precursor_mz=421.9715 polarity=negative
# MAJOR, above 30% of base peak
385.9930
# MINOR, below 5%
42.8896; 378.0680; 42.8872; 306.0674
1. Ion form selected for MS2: [M+Cl]-
2. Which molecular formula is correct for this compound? C17H11BrFN3O2
3. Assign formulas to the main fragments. 385.9930 C17H10BrFN3O2-
4. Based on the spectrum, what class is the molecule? Organic oxygen compounds > Organooxygen compounds > Carbonyl compounds
5. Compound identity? ERK5-IN-2
6. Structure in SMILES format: O=C(Nc1cccnc1)c1cc(C(=O)c2c(F)cccc2Br)c[nH]1
7. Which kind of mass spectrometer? Orbitrap ID-X
8. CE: NCE 20
